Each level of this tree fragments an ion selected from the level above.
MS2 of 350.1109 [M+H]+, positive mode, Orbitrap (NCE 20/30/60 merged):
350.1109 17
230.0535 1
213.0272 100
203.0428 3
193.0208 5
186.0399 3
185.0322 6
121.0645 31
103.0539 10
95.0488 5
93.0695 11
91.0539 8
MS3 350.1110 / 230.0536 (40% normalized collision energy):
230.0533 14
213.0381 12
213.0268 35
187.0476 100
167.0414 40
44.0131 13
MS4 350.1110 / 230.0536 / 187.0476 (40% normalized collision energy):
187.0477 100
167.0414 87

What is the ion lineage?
C17H15F3N3O2+, minus C8H8O gives C9H7F3N3O+, minus CHNO gives C8H6F3N2+
Which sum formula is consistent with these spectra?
C17H14F3N3O2
What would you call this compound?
N-[2-(4-hydroxyphenyl)ethyl]-2-(trifluoromethyl)-1H-benzimidazole-6-carboxamide
Output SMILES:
O=C(NCCc1ccc(O)cc1)c1ccc2nc(C(F)(F)F)[nH]c2c1
